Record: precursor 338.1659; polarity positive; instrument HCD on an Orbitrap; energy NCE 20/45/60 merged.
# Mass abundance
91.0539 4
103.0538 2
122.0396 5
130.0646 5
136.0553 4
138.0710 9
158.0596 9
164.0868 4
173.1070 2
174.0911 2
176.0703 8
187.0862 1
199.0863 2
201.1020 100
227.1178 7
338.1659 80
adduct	[M+H]+
candidate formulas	C20H20FN3O (-1.2 ppm), C14H25ClF5N (-2.8 ppm), C11H23N5O7 (-3.3 ppm), C13H17F2N9 (+3.3 ppm), C17H21F2N3O2 (-4.6 ppm); 19 CHNOPSFCl formulas within 5 ppm
formula	C20H20FN3O
smiles	Cc1cc(N2CCN(c3ccc(F)cc3)CC2)nc2cc(O)ccc12
